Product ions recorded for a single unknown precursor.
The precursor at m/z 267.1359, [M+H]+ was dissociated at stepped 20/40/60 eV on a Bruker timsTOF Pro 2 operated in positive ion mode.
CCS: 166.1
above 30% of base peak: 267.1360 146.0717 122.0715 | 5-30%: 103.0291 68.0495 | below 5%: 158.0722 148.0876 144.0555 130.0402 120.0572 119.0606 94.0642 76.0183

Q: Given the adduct [M+H]+, what is the neutral mass? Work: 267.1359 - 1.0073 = 266.1286 Da.
Mass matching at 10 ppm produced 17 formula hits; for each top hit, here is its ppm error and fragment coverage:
C11H15FN6O -1.9 ppm, 100%
C14H14N6 +2.4 ppm, 98%
C13H19ClN4 -4.5 ppm, 95%
Equal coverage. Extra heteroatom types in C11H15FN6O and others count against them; C14H14N6 stands (+2.4 ppm, RDBE 11).
Main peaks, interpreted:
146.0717 C8H8N3+, loss of C6H7N3
122.0715 C6H8N3+, loss of C8H7N3
119.0606 C7H7N2+, loss of C7H8N4
103.0291 C6H3N2+, loss of C8H12N4
ID: c1(C#N)ccc(N2CCn3c(nnc3C3CC3)C2)nc1  FORMULA: C14H14N6
